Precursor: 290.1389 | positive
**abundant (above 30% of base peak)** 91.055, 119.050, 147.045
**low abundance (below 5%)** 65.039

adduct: [M+H]+
neutral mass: 289.1314
formula: C16H19NO4
smiles: CC(CN(C(=O)c1ccc2c(c1)CCO2)C1CC1)C(=O)O
name: 3-[N-cyclopropyl-1-(2,3-dihydro-1-benzofuran-5-yl)formamido]-2-methylpropanoic acid
instrument: Bruker timsTOF Pro 2
collision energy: 60 eV
ccs: 165.3
